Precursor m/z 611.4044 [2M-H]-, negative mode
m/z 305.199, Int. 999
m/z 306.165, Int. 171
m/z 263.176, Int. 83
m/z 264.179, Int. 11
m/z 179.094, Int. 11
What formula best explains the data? C16H26N4O2. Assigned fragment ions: 305.199 C16H25N4O2-. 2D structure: CCCC(C(=O)N1CCC(c2cc(O)nc(N)n2)C1)C(C)C. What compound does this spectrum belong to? 1-[3-(2-amino-6-hydroxypyrimidin-4-yl)pyrrolidin-1-yl]-2-(propan-2-yl)pentan-1-one. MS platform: Bruker timsTOF Pro 2. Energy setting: 20/40/60 eV combined. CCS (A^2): 279.1.
